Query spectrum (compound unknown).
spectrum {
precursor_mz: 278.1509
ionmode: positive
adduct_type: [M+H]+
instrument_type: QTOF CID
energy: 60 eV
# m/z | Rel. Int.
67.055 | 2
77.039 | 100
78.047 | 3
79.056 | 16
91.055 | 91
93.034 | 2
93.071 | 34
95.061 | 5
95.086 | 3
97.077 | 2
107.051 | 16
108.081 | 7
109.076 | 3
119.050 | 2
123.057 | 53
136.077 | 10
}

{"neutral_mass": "277.1426", "precursor_ion": "C14H20N3O3+", "fragments": "123.057 C6H7N2O+; 91.055 C7H7+; 77.039 C6H5+", "formula": "C14H19N3O3", "rdbe": "7", "groups": "carboxylic acid; amide; pyrrolidine; pyrazole", "smiles": "Cc1cnn(C)c1C(=O)N1CCC2(C(=O)O)CCCC12"}
